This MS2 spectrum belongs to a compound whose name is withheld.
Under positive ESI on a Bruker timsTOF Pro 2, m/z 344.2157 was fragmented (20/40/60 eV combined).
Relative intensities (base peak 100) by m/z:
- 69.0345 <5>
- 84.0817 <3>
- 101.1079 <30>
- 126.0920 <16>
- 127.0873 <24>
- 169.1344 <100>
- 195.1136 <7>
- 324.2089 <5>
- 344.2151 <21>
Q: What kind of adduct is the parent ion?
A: [M+H]+
Q: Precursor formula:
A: C17H28F2N3O2+
Q: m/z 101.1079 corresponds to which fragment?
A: C5H13N2+
Q: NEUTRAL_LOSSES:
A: FH (hydrogen fluoride) to 324.2089
Q: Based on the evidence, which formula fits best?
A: C17H27F2N3O2
Q: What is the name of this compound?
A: 4-cyclopropanecarbonyl-N-[(4,4-difluorocyclohexyl)methyl]-1,4-diazepane-1-carboxamide
Q: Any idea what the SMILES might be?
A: O=C(NCC1CCC(F)(F)CC1)N1CCCN(C(=O)C2CC2)CC1
